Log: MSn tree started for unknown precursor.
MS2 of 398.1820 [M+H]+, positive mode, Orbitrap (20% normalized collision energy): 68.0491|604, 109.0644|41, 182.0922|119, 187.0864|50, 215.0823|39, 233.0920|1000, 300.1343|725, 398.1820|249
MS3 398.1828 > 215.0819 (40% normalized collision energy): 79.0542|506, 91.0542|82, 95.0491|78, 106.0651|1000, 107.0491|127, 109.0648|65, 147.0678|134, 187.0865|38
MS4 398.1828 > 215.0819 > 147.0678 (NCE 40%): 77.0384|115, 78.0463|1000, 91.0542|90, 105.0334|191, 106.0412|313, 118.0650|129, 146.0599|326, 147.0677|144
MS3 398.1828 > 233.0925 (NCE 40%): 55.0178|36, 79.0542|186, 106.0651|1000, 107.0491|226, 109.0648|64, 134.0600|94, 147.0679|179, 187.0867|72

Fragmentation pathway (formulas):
C20H24N5O4+ -(C8H13N3O2)-> C12H11N2O2+ -(C3H2NO)-> C9H9NO+
{"formula": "C20H23N5O4", "smiles": "CCc1nnc(C2CC(O)CN2C(=O)C2=NN(c3cccc(C)c3)C(=O)CC2)o1"}
